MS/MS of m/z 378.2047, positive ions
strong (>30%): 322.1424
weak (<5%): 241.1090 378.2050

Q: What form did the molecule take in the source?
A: [M+H]+
Q: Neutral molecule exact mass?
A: 377.1964
Q: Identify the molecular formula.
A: C20H23N7O
Q: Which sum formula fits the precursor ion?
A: C20H24N7O+
Q: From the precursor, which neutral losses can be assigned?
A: C4H8 (butene) to 322.1424
Q: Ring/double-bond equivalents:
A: 13
Q: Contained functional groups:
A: benzene ring; pyrazole; pyrimidine
Q: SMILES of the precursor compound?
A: Cc1cc(C)cc(-n2ncc3c(=O)n(Cc4ncnn4C(C)(C)C)cnc32)c1
Q: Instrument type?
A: Bruker timsTOF Pro 2
Q: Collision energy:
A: 20 eV
Q: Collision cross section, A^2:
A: 199.5
